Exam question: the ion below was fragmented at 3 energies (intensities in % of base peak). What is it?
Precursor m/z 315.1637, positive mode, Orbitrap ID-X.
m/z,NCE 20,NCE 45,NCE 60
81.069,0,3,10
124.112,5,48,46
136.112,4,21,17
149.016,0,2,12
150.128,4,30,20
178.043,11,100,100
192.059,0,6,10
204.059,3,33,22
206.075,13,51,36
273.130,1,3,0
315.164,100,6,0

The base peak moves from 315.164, C17H23N4S+, at the lowest energy to 178.043, C8H8N3S+, at the highest.
How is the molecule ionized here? [M+H]+. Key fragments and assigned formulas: 206.075 C10H12N3S+, 204.059 C10H10N3S+, 178.043 C8H8N3S+, 150.128 C10H16N+, 149.016 C7H5N2S+, 136.112 C9H14N+, 124.112 C8H14N+. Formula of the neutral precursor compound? C17H22N4S. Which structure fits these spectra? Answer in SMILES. Cc1csc2c(N3CC(N4CC5CCCC5C4)C3)ncnc12.
